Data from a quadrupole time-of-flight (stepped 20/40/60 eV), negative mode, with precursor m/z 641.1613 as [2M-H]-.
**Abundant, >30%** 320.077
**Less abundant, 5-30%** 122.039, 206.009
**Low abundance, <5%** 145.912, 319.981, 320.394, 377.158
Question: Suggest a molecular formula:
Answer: C13H17F2NO4S
Question: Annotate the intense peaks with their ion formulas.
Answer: 206.009 C7H6F2NO2S-
Question: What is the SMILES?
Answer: CCC(C)(CNS(=O)(=O)c1ccc(C(F)F)cc1)C(=O)O
Question: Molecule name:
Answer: 2-{[4-(difluoromethyl)benzenesulfonamido]methyl}-2-methylbutanoic acid
